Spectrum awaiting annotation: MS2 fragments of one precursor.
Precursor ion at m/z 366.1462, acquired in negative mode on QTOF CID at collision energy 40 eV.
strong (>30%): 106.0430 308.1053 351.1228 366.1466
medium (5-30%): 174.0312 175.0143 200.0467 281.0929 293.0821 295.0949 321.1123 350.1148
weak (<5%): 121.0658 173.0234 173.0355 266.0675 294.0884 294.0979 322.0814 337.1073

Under [M-H]-, neutral M equals 366.1462 + 1.0073 = 367.1535 Da.
At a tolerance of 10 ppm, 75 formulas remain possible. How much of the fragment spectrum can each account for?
C20H21N3O4 +0.7 ppm, 98%
C18H23F2N3OS +1.3 ppm, 98%
C15H22ClN7O2 +3.1 ppm, 96%
C13H18FN9O3 +4.9 ppm, 98%
Equal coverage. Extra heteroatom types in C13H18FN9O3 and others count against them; C20H21N3O4 stands (+0.7 ppm, RDBE 12).
Working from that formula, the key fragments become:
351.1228 C19H17N3O4-, loss of a methyl radical (CH3)
350.1148 C19H16N3O4-, loss of CH4
308.1053 C17H14N3O3-, loss of C3H6O
294.0884 C16H12N3O3-, loss of C4H8O
281.0929 C16H13N2O3-, loss of C4H7NO
200.0467 C10H6N3O2-, loss of C10H14O2
174.0312 C8H4N3O2-, loss of C12H16O2
Verdict: 3-methoxy-4-methyl-N-[2-(morpholin-4-yl)-1,3-benzoxazol-5-yl]benzamide, formula C20H21N3O4, SMILES COc1cc(C(=O)Nc2ccc3oc(N4CCOCC4)nc3c2)ccc1C.
